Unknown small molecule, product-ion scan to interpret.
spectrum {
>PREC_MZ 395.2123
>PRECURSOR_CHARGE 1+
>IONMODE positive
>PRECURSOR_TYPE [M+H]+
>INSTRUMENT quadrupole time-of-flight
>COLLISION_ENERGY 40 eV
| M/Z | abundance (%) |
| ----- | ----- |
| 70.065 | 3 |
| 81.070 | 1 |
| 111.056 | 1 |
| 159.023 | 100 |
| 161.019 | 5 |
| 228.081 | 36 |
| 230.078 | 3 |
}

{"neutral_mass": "394.2039", "precursor_ion": "C19H31N4O3S+", "fragments": "70.065 C4H8N+", "formula": "C19H30N4O3S", "groups": "amide; sulfonamide; pyrrolidine; pyrazole", "smiles": "CCn1cc(S(=O)(=O)N2CCCC2C(=O)N2CCCC2C2CCCC2)cn1"}
